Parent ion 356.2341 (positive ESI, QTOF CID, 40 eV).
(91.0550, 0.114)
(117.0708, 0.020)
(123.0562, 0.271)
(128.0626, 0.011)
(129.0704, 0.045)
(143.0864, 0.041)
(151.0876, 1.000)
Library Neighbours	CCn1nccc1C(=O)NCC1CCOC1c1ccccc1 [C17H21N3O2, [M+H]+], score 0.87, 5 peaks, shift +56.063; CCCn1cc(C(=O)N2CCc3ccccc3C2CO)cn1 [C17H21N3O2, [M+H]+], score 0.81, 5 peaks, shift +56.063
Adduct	[M+H]+
Candidate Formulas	C21H29N3O2 (+2.4 ppm), C17H35ClFNO3 (-6.0 ppm), C15H34ClN3O4 (+8.6 ppm), C17H25N9 (+9.9 ppm); 31 CHNOPSFCl formulas within 10 ppm
Formula	C21H29N3O2
Groups	amide, alcohol, benzene ring, piperidine, pyrazole
Name	[4-benzyl-1-(1-ethyl-3,5-dimethyl-1H-pyrazole-4-carbonyl)piperidin-4-yl]methanol
Smiles	CCn1nc(C)c(C(=O)N2CCC(CO)(Cc3ccccc3)CC2)c1C
